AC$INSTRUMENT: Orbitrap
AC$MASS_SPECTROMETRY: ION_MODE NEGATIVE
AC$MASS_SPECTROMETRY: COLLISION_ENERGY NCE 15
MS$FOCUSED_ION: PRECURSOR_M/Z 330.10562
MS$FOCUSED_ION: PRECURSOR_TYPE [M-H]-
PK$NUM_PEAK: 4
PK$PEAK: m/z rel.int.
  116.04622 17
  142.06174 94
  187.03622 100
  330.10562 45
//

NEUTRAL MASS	331.1137
FORMULA	C12H21N5O2S2
CLASS	Azoles / Thiazoles
NAME	Axid Ar
SMILES	CNC(=C[N+](=O)[O-])NCCSCc1csc(CN(C)C)n1
